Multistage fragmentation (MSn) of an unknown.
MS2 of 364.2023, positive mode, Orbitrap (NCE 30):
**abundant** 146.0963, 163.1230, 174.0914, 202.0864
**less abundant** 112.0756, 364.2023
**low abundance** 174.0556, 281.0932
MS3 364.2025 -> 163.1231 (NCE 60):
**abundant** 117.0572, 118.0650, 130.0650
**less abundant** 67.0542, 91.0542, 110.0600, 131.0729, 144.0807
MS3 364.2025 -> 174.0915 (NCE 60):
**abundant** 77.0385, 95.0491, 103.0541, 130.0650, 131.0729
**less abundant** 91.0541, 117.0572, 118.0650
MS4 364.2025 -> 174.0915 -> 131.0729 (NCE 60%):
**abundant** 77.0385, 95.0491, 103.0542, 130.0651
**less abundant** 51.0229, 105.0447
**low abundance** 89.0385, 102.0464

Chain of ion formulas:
C22H26N3O2+ -(C12H11NO2)-> C10H15N2+
C22H26N3O2+ -(C11H14N2O)-> C11H12NO+ -(C2H3O)-> C9H9N+
1. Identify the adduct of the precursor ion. [M+H]+
2. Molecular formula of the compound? C22H25N3O2
3. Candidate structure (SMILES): CCOc1cccc2[nH]cc(CC(=O)NCC3(c4ccccn4)CCC3)c12
